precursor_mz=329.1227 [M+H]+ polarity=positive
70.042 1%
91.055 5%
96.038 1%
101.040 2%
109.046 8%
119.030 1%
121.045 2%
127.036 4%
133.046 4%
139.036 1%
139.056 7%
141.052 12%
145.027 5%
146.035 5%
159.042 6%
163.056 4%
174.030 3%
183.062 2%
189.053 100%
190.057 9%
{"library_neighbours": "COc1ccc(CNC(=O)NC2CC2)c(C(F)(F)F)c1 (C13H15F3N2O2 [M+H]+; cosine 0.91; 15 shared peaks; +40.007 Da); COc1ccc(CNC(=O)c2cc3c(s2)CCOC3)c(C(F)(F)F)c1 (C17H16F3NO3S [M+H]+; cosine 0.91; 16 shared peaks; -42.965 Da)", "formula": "C14H15F3N4O2", "smiles": "c1ncnn1C(C)C(=O)NCc1ccc(OC)cc1C(F)(F)F", "instrument": "Bruker timsTOF Pro 2", "collision_energy": "60 eV", "ccs": "176.9"}
